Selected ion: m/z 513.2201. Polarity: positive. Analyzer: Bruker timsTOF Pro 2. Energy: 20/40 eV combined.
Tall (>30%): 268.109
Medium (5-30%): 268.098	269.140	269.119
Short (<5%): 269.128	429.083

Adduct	[2M+Na]+
Neutral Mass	245.1164
Formula	C13H15N3O2
